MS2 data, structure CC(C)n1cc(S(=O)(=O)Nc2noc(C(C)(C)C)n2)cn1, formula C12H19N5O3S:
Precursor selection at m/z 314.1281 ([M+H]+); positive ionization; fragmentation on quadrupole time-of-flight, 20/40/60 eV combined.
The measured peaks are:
124.0629	11
130.9917	100
166.1096	13
173.0383	32
208.1200	25
250.1668	15
272.0825	38
314.1285	92
Collision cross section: 177.3
